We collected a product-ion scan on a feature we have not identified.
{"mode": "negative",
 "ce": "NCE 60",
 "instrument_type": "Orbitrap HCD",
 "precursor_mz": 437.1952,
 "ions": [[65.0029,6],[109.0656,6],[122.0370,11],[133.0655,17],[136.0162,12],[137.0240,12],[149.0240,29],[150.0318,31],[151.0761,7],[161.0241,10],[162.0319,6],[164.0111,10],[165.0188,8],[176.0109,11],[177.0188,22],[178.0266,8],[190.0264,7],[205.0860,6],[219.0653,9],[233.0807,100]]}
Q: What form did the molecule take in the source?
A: [M-H]-
Q: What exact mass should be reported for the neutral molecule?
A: 438.2042
Q: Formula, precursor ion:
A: C26H29O6-
Q: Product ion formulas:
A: 233.0807 C13H13O4-, 177.0188 C9H5O4-, 150.0318 C8H6O3-, 149.0240 C8H5O3-, 137.0240 C7H5O3-, 136.0162 C7H4O3-, 133.0655 C9H9O-, 122.0370 C7H6O2-
Q: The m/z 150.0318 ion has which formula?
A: C8H6O3-
Q: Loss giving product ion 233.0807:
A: C13H16O2
Q: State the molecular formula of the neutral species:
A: C26H30O6
Q: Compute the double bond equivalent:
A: 12
Q: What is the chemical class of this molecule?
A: Isoflavonoids / O-methylated isoflavonoids
Q: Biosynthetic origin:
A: Shikimates and Phenylpropanoids > Isoflavonoids
Q: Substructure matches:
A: ketone; phenol; methoxy; benzene ring; prenyl
Q: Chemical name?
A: Tomentosanol A
Q: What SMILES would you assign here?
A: C=CC(C)(C)c1cc(C2COc3cc(O)c(CC=C(C)C)c(O)c3C2=O)c(OC)cc1O
Q: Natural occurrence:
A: Sophora tonkinensis, Sophora tomentosa
